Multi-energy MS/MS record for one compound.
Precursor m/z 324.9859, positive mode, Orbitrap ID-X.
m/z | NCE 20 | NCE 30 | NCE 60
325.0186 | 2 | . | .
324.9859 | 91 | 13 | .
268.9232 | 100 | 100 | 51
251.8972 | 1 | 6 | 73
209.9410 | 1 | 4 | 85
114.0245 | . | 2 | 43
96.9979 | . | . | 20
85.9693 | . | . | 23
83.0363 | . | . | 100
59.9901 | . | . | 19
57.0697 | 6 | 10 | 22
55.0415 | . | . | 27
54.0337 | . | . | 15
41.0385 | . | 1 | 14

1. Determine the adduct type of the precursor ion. [M+H]+
2. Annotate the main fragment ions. 268.9232 C5H6IN2OS+; 251.8972 C5H3INOS+; 114.0245 C4H6N2S+; 57.0697 C4H9+; 41.0385 C3H5+
3. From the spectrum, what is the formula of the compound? C9H13IN2OS
4. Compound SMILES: CCCCSc1nc(=O)c(I)c(C)[nH]1
